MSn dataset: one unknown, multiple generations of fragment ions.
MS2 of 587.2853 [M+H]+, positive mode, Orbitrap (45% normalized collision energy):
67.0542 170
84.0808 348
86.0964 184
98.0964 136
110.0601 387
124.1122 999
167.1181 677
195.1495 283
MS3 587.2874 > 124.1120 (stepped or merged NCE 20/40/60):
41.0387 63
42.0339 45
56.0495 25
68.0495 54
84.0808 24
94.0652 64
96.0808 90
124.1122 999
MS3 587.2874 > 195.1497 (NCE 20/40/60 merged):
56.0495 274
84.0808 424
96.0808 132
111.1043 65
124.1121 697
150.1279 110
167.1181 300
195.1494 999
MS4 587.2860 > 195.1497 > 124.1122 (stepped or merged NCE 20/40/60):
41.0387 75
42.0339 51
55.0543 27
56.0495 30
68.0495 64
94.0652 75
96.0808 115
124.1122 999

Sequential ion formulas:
C33H39N4O6+ -(C25H25N3O6)-> C8H14N+
C33H39N4O6+ -(C22H20N2O5)-> C11H19N2O+ -(C3H5NO)-> C8H14N+
formula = C33H38N4O6
smiles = CCc1c2c(nc3ccc(OC(=O)N4CCC(N5CCCCC5)CC4)cc13)-c1cc3c(c(=O)n1C2)COC(=O)C3(O)CC
name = irinotecan
